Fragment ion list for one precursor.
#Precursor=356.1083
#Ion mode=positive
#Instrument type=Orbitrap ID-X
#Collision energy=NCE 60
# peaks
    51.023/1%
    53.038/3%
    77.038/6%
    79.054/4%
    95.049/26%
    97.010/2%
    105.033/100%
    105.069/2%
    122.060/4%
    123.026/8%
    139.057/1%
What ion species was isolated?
[M+H]+
Write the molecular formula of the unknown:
C17H22ClNO3S
Chemotaxonomic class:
Benzene and substituted derivatives / Benzoic acids and derivatives
Molecular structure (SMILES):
COC(=O)CCCCC1SCC(NC(=O)c2ccccc2)C1Cl
